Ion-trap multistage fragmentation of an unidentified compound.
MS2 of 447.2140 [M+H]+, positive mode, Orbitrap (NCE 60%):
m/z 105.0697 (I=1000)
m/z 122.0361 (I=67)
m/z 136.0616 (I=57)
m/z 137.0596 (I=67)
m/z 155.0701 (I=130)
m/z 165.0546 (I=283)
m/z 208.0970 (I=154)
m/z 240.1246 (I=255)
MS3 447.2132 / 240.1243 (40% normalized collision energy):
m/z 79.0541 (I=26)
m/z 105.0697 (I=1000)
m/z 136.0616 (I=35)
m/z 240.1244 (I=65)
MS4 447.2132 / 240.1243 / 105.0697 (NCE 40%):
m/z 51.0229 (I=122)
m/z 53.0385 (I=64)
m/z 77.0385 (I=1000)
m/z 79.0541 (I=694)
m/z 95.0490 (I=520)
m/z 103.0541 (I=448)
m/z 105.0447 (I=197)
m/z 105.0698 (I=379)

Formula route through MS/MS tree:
C24H27N6O3+, minus C11H13NO3 gives C13H14N5+, minus C5H5N5 gives C8H9+
1. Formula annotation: C24H26N6O3
2. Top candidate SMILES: COc1cc(OC)cc(C(=O)NCCn2ncc3c(NCCc4ccccc4)ncnc32)c1
